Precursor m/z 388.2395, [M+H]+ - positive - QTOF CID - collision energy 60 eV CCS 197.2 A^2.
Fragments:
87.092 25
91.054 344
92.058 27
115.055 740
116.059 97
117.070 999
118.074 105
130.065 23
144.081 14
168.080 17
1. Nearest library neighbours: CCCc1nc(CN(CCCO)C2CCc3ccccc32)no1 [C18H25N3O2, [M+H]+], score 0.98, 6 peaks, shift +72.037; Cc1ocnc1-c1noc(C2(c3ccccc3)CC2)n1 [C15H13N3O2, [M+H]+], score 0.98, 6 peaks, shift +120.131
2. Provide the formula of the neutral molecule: C25H29N3O
3. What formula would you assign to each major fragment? 117.070 C9H9+, 115.055 C9H7+, 91.054 C7H7+
4. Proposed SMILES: O=C(CCCc1c[nH]c2ccccc12)N1CCN(CC=Cc2ccccc2)CC1
5. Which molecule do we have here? 4-(1H-indol-3-yl)-1-[4-(3-phenylprop-2-en-1-yl)piperazin-1-yl]butan-1-one
